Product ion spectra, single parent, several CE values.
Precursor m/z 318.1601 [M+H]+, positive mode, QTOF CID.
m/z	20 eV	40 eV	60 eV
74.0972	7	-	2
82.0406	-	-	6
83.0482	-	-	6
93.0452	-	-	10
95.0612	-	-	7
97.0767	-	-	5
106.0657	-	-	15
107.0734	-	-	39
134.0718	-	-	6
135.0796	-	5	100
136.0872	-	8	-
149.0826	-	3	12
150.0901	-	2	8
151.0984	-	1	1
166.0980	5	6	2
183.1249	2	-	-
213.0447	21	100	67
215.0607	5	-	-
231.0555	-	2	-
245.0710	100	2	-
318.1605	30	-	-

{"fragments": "245.0710 C8H13N4O3S+; 213.0447 C7H9N4O2S+; 149.0826 C7H9N4+", "formula": "C12H23N5O3S", "smiles": "COCc1nc2n(n1)CCCC2NS(=O)(=O)N(C)C(C)C"}
